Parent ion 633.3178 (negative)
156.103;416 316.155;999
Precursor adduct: [2M-H]-
Which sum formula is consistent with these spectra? C18H23NO4
Identify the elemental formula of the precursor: C36H45N2O8-
Top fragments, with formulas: 316.155 C18H22NO4-; 156.103 C8H14NO2-
Annotated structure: O=C(O)CCC1CCCN(C(=O)C2CCOc3ccccc32)C1
Compound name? 3-[1-(3,4-dihydro-2H-1-benzopyran-4-carbonyl)piperidin-3-yl]propanoic acid
Instrument: Bruker timsTOF Pro 2
Energy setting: 40 eV
CCS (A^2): 244.1
